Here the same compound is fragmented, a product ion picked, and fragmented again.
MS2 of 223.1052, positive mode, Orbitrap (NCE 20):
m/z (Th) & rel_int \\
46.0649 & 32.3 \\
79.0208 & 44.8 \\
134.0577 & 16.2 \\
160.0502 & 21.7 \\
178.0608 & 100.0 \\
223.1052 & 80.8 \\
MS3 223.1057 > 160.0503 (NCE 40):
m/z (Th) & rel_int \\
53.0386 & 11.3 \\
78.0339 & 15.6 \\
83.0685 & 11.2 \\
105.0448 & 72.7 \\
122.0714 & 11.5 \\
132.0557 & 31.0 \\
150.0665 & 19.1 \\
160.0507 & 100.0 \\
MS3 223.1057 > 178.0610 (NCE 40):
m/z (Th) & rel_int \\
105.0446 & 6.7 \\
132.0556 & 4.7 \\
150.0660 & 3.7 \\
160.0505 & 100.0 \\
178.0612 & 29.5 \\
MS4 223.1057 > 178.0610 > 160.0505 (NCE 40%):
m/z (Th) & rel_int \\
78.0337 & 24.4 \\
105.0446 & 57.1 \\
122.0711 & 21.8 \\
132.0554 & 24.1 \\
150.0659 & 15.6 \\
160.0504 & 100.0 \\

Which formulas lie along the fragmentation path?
C9H16N2NaO3+ -(CH5N2)-> C8H11NaO3+ -(H2O)-> C8H9NaO2+
1. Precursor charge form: [M+Na]+
2. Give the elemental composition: C9H16N2O3
3. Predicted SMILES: CN(C)C(=O)N1CCC(C(=O)O)CC1
